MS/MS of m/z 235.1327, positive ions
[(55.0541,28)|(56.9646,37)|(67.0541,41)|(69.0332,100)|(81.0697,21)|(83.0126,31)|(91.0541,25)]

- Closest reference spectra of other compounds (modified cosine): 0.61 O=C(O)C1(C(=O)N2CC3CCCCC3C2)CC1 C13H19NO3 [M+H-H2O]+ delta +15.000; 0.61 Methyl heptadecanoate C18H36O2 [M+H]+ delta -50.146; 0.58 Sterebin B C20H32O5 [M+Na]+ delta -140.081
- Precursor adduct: [M+H-2H2O]+
- Formula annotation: C14H22O5
- SMILES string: Cc1c(O)cc(CC(O)C(C)C(O)C(C)C)oc1=O
- Which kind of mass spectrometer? Orbitrap ID-X
- Energy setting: 60% (normalized)
